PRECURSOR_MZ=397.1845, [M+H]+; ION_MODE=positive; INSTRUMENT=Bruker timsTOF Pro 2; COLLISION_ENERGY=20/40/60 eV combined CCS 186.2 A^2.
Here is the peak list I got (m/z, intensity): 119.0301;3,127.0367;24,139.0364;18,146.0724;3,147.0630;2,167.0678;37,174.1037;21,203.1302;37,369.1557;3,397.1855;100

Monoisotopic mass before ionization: 396.1762
Formula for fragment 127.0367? C7H5F2+
Formula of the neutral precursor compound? C22H22F2N4O
Sum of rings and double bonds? 13
Groups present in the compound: amide; benzene ring; pyridine; piperidine; aryl fluoride
Molecule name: 1-[1-(2,4-difluorophenyl)cyclobutanecarbonyl]-3-{[1,2,4]triazolo[4,3-a]pyridin-3-yl}piperidine
Resolved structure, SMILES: O=C(N1CCCC(c2nnc3ccccn23)C1)C1(c2ccc(F)cc2F)CCC1
